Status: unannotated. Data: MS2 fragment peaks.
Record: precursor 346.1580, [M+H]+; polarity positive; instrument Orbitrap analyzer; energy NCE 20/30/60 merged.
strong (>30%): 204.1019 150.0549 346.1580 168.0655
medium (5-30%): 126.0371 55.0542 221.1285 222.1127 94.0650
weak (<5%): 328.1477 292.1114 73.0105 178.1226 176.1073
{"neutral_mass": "345.1511", "fragments": "221.1285 C12H17N2O2+, 204.1019 C12H14NO2+, 150.0549 C8H8NO2+, 126.0371 C6H8NS+, 55.0542 C4H7+", "formula": "C18H23N3O2S", "rdbe": "9", "groups": "amide; pyridine; thiazole", "smiles": "Cc1nc(CCNC(=O)c2c(C)cc(C)n(CC3CC3)c2=O)cs1"}
